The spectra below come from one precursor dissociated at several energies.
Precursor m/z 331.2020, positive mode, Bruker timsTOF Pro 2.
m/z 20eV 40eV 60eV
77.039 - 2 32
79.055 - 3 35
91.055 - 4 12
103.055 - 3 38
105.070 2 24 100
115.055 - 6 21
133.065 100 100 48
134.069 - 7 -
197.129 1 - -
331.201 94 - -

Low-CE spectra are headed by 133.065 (C9H9O+); high-CE spectra are headed by 105.070 (C8H9+).
Fragmented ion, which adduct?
[M+H]+
What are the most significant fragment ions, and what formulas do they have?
133.065 C9H9O+, 115.055 C9H7+, 105.070 C8H9+, 103.055 C8H7+, 91.055 C7H7+, 79.055 C6H7+, 77.039 C6H5+
So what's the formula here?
C19H26N2O3
Top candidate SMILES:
C1(C(N)=O)CCOC1C1CCN(C(=O)c2ccccc2CC)CC1
